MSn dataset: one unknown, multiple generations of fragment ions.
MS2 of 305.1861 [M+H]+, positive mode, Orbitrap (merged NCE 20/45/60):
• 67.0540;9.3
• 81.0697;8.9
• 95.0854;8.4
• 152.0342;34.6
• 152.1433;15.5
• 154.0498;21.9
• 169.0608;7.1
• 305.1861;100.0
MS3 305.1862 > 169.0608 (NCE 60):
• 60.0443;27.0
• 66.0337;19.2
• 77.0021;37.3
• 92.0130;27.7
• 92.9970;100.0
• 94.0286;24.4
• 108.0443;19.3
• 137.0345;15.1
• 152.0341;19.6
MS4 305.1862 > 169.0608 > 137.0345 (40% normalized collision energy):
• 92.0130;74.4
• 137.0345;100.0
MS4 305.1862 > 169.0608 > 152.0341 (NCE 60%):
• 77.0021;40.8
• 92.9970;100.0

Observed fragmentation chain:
C17H25N2O3+ -(C10H16)-> C7H9N2O3+ -(CH4O)-> C6H5N2O2+
C17H25N2O3+ -(C10H16)-> C7H9N2O3+ -(H3N)-> C7H6NO3+
Which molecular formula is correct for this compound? C17H24N2O3. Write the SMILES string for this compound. COc1cc(=O)[nH]cc1C(=O)N1CCCC1C1CCCCC1. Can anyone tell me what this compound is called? 5-(2-cyclohexylpyrrolidine-1-carbonyl)-4-methoxy-1,2-dihydropyridin-2-one.
